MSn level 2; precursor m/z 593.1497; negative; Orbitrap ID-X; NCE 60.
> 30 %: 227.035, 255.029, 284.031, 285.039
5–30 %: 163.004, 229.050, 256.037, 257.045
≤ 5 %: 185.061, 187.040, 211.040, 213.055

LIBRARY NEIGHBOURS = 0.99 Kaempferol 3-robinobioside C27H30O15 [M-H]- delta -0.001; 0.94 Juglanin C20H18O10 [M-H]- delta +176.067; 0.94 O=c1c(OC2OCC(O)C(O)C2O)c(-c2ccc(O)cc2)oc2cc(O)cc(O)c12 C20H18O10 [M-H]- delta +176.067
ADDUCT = [M-H]-
FORMULA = C27H30O15
FRAGMENTS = 285.039 C15H9O6-; 284.031 C15H8O6-; 257.045 C14H9O5-; 256.037 C14H8O5-; 255.029 C14H7O5-; 163.004 C8H3O4-
RDBE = 13
CLASS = Phenylpropanoids and polyketides > Flavonoids > Flavonoid glycosides
NP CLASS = Shikimates and Phenylpropanoids > Flavonoids
GROUPS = phenol, alcohol, glycoside, benzene ring
NAME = 3''-O-L-Rhamnopyranosylastragalin
SMILES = CC1OC(OC2C(O)C(CO)OC(Oc3c(-c4ccc(O)cc4)oc4cc(O)cc(O)c4c3=O)C2O)C(O)C(O)C1O
REPORTED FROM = Peltophorum pterocarpum, Justicia laevilinguis, Justicia comata, Blepharis integrifolia
